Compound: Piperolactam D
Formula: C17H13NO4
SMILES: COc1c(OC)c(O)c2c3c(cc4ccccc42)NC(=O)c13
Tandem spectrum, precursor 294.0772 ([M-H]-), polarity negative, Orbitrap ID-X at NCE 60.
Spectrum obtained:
152.050 (6), 180.045 (30), 182.061 (52), 208.040 (46), 226.050 (100), 236.034 (60), 264.029 (94)
